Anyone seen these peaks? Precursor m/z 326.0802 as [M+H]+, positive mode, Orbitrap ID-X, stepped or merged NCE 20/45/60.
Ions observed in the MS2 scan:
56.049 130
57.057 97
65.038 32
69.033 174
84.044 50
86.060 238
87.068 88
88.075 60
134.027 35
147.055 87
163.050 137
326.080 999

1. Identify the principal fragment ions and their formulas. 163.050 C8H7N2O2+; 86.060 C4H8NO+; 69.033 C4H5O+
2. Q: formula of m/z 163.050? C8H7N2O2+
3. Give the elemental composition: C13H15N3O5S
4. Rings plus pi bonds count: 8
5. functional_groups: sulfonamide, morpholine, furan
6. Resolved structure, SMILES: O=S(=O)(c1ccc(-c2nnc(C3CC3)o2)o1)N1CCOCC1
7. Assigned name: 4-{[5-(5-CYCLOPROPYL-1,3,4-OXADIAZOL-2-YL)FURAN-2-YL]SULFONYL}MORPHOLINE
